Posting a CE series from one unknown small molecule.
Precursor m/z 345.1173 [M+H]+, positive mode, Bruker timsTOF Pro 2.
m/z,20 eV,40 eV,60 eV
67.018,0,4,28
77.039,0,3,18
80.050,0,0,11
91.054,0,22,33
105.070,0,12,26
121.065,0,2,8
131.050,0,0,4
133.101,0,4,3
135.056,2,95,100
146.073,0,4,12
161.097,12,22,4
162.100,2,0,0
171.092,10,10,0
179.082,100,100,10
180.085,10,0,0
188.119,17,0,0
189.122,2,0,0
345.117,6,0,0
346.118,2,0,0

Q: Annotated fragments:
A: 67.018 C4H3O+
Q: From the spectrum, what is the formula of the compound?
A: C14H15F3N4O3
Q: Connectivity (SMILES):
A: FC(F)(F)c1cc(CNC(=O)c2n[nH]c3c2CC(C)OC3C)on1
